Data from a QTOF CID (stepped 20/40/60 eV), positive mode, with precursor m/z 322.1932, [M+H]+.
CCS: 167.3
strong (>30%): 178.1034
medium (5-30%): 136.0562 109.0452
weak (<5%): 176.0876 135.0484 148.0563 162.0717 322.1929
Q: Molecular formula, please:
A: C17H24FN3O2
Q: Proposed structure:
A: COC1CC(C(N)=O)N(Cc2c(F)cccc2N2CCCC2)C1
